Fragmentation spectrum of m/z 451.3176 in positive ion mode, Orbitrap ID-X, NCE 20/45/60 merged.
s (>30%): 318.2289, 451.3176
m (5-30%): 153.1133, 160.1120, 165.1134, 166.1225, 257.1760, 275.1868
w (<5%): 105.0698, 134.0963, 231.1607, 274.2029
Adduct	[M+H]+
Neutral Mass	450.3107
Precursor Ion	C26H39N6O+
Fragments	318.2289 C17H28N5O+, 275.1868 C15H23N4O+, 257.1760 C15H21N4+, 166.1225 C10H16NO+, 165.1134 C8H13N4+, 160.1120 C11H14N+, 153.1133 C7H13N4+, 105.0698 C8H9+
Formula	C26H38N6O
Rdbe	11
Groups	amide; tertiary amine; aniline nitrogen; benzene ring; piperidine; pyrimidine
Smiles	O=C(CCC1CCN(c2cc(NCCC)ncn2)CC1)NCCN1CCc2ccccc2C1
Name	3-{1-[6-(PROPYLAMINO)PYRIMIDIN-4-YL]PIPERIDIN-4-YL}-N-[2-(1,2,3,4-TETRAHYDROISOQUINOLIN-2-YL)ETHYL]PROPANAMIDE
